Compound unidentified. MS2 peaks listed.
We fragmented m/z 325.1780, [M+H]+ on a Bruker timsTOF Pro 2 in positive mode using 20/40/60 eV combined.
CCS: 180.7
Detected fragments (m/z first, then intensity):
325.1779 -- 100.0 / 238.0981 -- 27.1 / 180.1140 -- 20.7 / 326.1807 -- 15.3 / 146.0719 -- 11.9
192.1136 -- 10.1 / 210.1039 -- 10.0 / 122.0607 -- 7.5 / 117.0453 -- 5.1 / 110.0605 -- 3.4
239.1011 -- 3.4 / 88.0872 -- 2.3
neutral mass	324.1699
precursor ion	C17H21N6O+
fragments	238.0981 C14H12N3O+, 180.1140 C9H14N3O+, 146.0719 C8H8N3+
formula	C17H20N6O
rdbe	11
groups	phenol; aniline nitrogen; nitrile; pyridine; pyrrolidine; pyrimidine
smiles	Cc1nc(N2CCC(c3cc(O)nc(N(C)C)n3)C2)ccc1C#N
name	6-{3-[2-(dimethylamino)-6-hydroxypyrimidin-4-yl]pyrrolidin-1-yl}-2-methylpyridine-3-carbonitrile
